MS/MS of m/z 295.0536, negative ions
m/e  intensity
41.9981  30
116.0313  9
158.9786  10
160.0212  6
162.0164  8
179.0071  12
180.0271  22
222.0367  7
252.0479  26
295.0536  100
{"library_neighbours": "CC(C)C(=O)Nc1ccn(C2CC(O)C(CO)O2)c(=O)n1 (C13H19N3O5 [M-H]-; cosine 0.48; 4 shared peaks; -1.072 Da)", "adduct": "[M-H]-", "formula": "C10H11F3N2O5", "fragments": "252.0479 C9H9F3NO4-; 222.0367 C8H7F3NO3-; 179.0071 C5H2F3N2O2-; 41.9981 CNO-", "rdbe": "5", "class": "Pyrimidine 2-deoxyribonucleosides", "name": "Trifluridine", "smiles": "O=c1[nH]c(=O)n(C2CC(O)C(CO)O2)cc1C(F)(F)F", "instrument": "Orbitrap ID-X", "collision_energy": "NCE 20%"}
